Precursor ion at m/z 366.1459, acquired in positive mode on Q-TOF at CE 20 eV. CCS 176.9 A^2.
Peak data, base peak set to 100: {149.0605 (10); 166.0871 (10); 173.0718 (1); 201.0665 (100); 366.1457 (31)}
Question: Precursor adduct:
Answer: [M+H]+
Question: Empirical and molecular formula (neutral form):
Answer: C20H19N3O4
Question: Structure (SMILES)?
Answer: O=C(CCc1nc2ccccc2c(=O)[nH]1)NCCc1ccc2c(c1)OCO2
